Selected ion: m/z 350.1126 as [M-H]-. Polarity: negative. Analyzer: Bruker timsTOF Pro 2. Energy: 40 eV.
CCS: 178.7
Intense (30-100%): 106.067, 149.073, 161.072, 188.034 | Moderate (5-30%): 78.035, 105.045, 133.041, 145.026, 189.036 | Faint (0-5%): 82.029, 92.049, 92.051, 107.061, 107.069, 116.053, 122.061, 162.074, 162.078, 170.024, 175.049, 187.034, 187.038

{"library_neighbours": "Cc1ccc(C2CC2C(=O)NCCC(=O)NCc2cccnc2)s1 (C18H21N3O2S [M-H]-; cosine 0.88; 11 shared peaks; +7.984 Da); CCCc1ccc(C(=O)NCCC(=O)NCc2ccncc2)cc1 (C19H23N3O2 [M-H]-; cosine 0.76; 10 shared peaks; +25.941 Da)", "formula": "C17H16F3N3O2", "fragments": "188.034 C8H5F3NO-, 161.072 C9H9N2O-, 106.067 C7H8N-", "smiles": "O=C(CCNC(=O)c1ccc(C(F)(F)F)cc1)NCc1cccnc1"}
